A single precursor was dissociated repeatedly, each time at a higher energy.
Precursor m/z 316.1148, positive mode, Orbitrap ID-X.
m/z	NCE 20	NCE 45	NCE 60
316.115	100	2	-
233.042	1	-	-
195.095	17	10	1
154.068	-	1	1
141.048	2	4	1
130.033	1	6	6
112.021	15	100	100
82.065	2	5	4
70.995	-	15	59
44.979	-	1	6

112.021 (C5H6NS+) becomes the base peak at high energy, while 316.115 (C13H22N3O2S2+) holds that role at low energy.
Precursor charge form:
[M+H]+
What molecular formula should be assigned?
C13H21N3O2S2
Propose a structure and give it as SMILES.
Cc1nc(CN2CCC(NS(=O)(=O)C3CC3)CC2)cs1
